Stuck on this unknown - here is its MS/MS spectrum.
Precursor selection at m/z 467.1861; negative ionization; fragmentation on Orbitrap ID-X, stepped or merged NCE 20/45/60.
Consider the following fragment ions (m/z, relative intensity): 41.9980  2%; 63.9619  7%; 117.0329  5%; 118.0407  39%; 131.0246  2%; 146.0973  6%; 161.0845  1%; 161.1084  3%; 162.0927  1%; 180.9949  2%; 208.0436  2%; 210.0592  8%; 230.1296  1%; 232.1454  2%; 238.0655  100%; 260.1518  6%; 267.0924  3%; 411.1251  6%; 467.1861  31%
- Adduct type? [M-H]-
- Determine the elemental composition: C23H28N6O3S
- Which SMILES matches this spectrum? O=S(=O)(c1ccc2c(c1)nnn2C(C)CC)N(C)CC(=O)NCCc1c[nH]c2ccccc12
